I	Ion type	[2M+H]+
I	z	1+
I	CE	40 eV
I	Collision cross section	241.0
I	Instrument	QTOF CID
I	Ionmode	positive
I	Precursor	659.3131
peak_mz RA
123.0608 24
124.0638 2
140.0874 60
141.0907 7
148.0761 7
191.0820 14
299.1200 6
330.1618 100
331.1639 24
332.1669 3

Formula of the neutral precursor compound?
C18H20FN3O2
Detected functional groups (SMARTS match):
amide, urea, benzene ring, aryl fluoride
Compound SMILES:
C(Cc1ccc(F)cc1)NC(=O)NCc1ccc(C(=O)NC)cc1
Compound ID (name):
4-[({[2-(4-fluorophenyl)ethyl]carbamoyl}amino)methyl]-N-methylbenzamide
